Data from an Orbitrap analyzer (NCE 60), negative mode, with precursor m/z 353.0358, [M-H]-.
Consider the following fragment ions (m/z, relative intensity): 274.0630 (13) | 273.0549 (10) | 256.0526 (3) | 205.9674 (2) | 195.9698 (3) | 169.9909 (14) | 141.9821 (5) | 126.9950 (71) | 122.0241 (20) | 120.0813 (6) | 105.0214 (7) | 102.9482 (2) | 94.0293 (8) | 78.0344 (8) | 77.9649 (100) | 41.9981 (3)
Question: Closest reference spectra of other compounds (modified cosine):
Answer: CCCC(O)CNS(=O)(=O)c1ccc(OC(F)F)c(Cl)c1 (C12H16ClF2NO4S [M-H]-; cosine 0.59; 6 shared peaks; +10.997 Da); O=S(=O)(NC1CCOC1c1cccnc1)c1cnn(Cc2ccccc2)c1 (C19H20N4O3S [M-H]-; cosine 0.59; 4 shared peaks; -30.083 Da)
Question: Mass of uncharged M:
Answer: 354.0441
Question: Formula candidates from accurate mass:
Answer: C8H14F3N2O8P (-2.6 ppm), C8H11F5N4O4S (+2.7 ppm), C21H7FN2O3 (-2.8 ppm), C15H15ClN2O4S (-2.9 ppm); 74 CHNOPSFCl formulas within 5 ppm
Question: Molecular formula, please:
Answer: C15H15ClN2O4S
Question: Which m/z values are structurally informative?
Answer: 41.9981 = cyanate
Question: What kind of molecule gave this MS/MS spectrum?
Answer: Anilides
Question: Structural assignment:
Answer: Cc1cccc(C)c1NC(=O)c1cc(S(N)(=O)=O)c(Cl)cc1O
Question: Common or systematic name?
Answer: Xipamide
